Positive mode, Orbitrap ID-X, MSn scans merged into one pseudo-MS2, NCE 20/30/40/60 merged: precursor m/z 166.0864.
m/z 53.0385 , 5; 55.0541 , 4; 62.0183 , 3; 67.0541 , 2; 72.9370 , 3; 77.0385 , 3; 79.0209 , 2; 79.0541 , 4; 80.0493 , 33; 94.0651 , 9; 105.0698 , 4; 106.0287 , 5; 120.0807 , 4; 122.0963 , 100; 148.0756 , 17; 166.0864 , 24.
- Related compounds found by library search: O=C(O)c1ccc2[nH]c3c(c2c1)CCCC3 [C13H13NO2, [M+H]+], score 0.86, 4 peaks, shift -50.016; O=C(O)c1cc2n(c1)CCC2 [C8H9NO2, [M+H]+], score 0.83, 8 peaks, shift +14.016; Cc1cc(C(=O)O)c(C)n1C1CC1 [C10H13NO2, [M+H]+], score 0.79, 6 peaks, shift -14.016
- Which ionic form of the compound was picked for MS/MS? [M+H]+
- Which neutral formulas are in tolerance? C9H11NO2 (+0.9 ppm)
- What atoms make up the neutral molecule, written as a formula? C9H11NO2
- Assign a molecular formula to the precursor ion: C9H12NO2+
- Determine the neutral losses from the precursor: H2O (water) to 148.0756; CO2 (carbon dioxide) to 122.0963; CH2O2 (formic acid (or H2O + CO)) to 120.0807
- Structural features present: carboxylic acid
- Putative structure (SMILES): O=C(O)c1cc2n(c1)CCCC2
- So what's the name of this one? 5,6,7,8-tetrahydroindolizine-2-carboxylic acid
